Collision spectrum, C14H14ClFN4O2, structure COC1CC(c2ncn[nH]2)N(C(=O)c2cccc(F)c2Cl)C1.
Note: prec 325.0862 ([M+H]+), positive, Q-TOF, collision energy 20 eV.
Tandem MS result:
**small peaks (<5%)** 167.0937, 174.0128, 256.0535
**mid-size peaks (5-30%)** 120.0563, 293.0601
**big peaks (>30%)** 156.9858, 230.0384, 325.0862
